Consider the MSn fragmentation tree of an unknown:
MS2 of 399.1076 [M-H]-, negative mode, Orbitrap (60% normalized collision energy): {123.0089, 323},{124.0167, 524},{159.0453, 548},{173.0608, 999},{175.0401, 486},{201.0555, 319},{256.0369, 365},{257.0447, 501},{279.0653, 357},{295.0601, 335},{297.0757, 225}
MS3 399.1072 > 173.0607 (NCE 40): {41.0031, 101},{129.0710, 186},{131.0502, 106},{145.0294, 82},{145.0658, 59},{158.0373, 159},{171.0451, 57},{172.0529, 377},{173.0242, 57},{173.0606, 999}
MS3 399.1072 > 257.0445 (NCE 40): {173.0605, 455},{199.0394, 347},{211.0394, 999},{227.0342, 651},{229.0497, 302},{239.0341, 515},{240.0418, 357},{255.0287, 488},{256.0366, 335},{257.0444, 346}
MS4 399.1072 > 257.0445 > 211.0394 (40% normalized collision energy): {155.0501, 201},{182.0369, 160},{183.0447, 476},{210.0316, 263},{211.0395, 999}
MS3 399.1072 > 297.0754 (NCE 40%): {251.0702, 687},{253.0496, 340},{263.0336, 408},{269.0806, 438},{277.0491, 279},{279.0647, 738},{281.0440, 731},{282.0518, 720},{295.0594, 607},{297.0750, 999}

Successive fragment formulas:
C21H19O8- -(C10H10O6)-> C11H9O2-
C21H19O8- -(C7H10O3)-> C14H9O5- -(CH2O2)-> C13H7O3-
C21H19O8- -(C4H6O3)-> C17H13O5-
formula	C21H20O8
np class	Shikimates and Phenylpropanoids; Lignans; Arylnaphthalene and aryltetralin lignans
smiles	COc1cc(C2c3cc4c(c(O)c3CC3COC(=O)C32)OCO4)cc(OC)c1O
name	4-hydroxy-9-(4-hydroxy-3,5-dimethoxy-phenyl)-5a,6,8a,9-tetrahydro-5H-isobenzofuro[6,5-f][1,3]benzodioxol-8-one
